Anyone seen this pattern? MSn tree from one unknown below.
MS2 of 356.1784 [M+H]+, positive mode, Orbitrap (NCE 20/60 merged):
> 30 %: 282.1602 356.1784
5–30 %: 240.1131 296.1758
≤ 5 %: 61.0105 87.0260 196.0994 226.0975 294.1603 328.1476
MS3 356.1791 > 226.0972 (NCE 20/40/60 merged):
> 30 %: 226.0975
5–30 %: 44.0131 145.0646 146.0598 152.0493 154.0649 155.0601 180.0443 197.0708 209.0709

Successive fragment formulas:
C20H26N3OS+ -(C7H14S)-> C13H12N3O+
Chemical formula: C20H25N3OS
Compound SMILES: CCC(C)NC(=O)c1ccc(-c2ccc(N3CCSCC3)nc2)cc1
Chemical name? N-(BUTAN-2-YL)-4-[6-(THIOMORPHOLIN-4-YL)PYRIDIN-3-YL]BENZAMIDE
